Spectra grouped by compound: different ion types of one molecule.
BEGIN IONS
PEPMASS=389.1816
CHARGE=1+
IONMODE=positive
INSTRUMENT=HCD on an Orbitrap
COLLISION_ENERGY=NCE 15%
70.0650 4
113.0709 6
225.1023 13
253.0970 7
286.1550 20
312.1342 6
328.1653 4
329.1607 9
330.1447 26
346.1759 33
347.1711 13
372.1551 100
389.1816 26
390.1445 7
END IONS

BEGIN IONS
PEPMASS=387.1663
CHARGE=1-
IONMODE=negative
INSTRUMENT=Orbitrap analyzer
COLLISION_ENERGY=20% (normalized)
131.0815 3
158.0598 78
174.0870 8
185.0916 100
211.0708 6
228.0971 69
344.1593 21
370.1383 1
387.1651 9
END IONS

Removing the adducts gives 388.1743 from 389.1816 as [M+H]+, 388.1736 from 387.1663 as [M-H]-.
formula	C19H24N4O5
fragments	from the [M-H]- precursor, 344.1593 C18H22N3O4-, 228.0971 C9H14N3O4-, 211.0708 C9H11N2O4-, 185.0916 C8H13N2O3-, 174.0870 C6H12N3O3-
smiles	CC(=O)c1cn(CCC(=O)NC(CCCNC(N)=O)C(=O)O)c2ccccc12
